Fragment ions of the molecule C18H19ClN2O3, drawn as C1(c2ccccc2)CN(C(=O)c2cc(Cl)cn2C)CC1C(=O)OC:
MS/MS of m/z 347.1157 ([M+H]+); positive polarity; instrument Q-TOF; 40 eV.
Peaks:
78.0344 5
87.0001 4
114.0113 11
129.0708 5
142.0065 100
Ion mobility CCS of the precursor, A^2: 181.2
